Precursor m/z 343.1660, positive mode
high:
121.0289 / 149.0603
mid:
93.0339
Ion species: [M+H]+. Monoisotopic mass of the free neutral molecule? 342.1580. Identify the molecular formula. C19H22N2O4. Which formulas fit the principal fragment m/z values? 149.0603 C9H9O2+; 121.0289 C7H5O2+; 93.0339 C6H5O+. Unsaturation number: 10. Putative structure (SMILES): CCOc1ccc(C(=O)N2CCC(NC(=O)c3ccoc3)CC2)cc1. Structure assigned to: N-[1-(4-ethoxybenzoyl)piperidin-4-yl]furan-3-carboxamide. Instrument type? Bruker timsTOF Pro 2. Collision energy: 40 eV. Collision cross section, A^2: 188.1.
